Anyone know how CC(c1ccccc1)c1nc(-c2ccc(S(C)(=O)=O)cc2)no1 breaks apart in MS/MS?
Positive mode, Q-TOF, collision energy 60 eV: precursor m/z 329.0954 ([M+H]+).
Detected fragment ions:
105.070=100
77.039=38
79.055=31
103.055=30
118.053=2
Ion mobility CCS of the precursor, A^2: 183.4
